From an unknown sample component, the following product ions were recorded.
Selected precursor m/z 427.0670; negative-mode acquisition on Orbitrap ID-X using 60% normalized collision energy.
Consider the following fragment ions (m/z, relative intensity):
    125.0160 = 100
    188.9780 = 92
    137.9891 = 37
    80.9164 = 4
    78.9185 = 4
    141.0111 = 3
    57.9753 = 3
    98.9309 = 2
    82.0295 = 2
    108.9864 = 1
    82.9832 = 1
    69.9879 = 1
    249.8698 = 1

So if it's [M-H]-, the molecule itself is 427.0670 + 1.0073 = 428.0743 Da.
162 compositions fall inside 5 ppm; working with C17H21ClN4O3S2 (-0.2 ppm; RDBE 9).
Explaining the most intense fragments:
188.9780 C7H6ClO2S-, loss of C10H14N4OS
125.0160 C7H6Cl-, loss of C10H14N4O3S2
Substructure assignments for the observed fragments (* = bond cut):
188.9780 *S(=O)(=O)c1cccc(Cl)c1C
125.0160 *c1cccc(Cl)c1C
Class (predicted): Benzenesulfonamides
Conclusion: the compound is Cc1c(Cl)cccc1S(=O)(=O)Nc1nc(CC(=O)N2CCN(C)CC2)cs1, formula C17H21ClN4O3S2.
